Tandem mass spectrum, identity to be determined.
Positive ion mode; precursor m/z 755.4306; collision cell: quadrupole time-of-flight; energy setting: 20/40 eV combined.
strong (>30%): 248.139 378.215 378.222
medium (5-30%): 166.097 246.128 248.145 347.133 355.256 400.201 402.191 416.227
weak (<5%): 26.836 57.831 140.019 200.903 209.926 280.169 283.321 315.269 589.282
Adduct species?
[2M+H]+
Neutral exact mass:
377.2103
Elemental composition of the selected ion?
C46H55N6O4+
Calculated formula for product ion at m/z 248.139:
C13H18N3O2+
What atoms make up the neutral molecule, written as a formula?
C23H27N3O2
Which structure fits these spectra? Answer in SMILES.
CN(CC(=O)Nc1ccc(N2CCCC2=O)cc1)C1CCCc2ccccc21
